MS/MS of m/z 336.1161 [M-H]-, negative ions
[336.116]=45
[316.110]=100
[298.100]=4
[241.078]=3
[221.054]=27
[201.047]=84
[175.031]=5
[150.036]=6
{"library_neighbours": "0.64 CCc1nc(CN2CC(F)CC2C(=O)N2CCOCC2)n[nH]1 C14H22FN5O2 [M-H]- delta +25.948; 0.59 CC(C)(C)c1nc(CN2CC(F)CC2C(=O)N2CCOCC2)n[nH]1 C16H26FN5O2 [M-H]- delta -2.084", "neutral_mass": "337.1238", "formula": "C16H17F2N3O3", "fragments": "316.110 C16H15FN3O3-, 221.054 C11H7F2N2O-, 201.047 C11H6FN2O-", "smiles": "c1(F)ccc(Oc2cc(NC(=O)N(C)C(C)CO)ccn2)c(F)c1", "name": "1-[2-(2,4-difluorophenoxy)pyridin-4-yl]-3-[(2R)-1-hydroxypropan-2-yl]-3-methylurea", "instrument": "Bruker timsTOF Pro 2", "collision_energy": "20 eV", "ccs": "182.1"}
